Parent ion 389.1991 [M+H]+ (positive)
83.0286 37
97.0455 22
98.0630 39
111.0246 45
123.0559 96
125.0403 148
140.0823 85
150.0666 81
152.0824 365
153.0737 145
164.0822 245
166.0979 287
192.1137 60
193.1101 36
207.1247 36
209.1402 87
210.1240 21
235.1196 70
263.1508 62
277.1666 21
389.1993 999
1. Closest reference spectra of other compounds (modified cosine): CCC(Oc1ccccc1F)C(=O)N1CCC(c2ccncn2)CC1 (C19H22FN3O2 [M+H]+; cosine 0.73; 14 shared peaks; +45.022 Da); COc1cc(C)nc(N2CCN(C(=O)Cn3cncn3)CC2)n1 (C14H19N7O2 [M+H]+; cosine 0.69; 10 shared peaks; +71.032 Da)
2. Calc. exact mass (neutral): 388.1911
3. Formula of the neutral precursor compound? C20H25FN4O3
4. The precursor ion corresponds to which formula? C20H26FN4O3+
5. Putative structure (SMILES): CCC(Oc1ccccc1F)C(=O)N1CCN(c2nc(C)cc(OC)n2)CC1
6. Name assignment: 2-(2-fluorophenoxy)-1-[4-(4-methoxy-6-methylpyrimidin-2-yl)piperazin-1-yl]butan-1-one
7. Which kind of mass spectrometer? Bruker timsTOF Pro 2
8. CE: stepped 20/40/60 eV
9. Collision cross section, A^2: 184.8
